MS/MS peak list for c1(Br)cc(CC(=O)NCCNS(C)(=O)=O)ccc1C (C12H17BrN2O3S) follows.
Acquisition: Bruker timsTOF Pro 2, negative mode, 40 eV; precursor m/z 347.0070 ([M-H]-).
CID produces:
Mass       norm. int. annotation
================================
137.0394   100
91.9816    22         CH2NO2S-
78.9191    12         Br-
122.0161   10
93.9969    10         CH4NO2S-
78.9860    7          CH3O2S-
208.9604   7          C9H6BrO-
138.0381   5
CCS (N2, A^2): 173.6
